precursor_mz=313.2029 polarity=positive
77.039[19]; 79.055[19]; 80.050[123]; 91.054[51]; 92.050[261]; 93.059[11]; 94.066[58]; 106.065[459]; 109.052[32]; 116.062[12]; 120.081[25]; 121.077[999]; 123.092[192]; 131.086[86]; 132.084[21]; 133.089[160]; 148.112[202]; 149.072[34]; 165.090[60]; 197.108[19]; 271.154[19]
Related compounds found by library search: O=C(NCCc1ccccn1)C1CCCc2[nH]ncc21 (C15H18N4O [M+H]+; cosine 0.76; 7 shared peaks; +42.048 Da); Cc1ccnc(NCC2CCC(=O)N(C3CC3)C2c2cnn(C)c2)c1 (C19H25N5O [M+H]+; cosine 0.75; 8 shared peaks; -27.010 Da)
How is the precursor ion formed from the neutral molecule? [M+H]+
Enter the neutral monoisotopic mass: 312.1950
Candidate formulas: C18H24N4O (+2.0 ppm), C8H25FN10S (-3.9 ppm), C12H26F2N4O3 (-5.4 ppm); 20 CHNOPSFCl formulas within 10 ppm
Q: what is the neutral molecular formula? C18H24N4O
Note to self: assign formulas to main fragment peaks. 148.112 C10H14N+; 123.092 C7H11N2+; 121.077 C7H9N2+; 106.065 C7H8N+; 92.050 C6H6N+
Predicted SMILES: CC(C)Nc1cccc(CNC(=O)N(C)Cc2ccncc2)c1
Which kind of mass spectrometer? Bruker timsTOF Pro 2
Which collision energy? 40 eV
CCS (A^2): 169.4
